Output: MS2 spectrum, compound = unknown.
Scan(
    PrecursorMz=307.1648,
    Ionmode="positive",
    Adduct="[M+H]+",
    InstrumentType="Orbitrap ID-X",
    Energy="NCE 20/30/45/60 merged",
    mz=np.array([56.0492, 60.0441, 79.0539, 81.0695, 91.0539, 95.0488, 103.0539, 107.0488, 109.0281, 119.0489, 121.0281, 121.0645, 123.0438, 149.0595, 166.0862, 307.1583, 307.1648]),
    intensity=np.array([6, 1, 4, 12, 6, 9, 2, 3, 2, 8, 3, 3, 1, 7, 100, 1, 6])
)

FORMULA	C16H22N2O4
SMILES	C1CC(NC(=O)NCC2COc3ccccc3O2)CCC1O
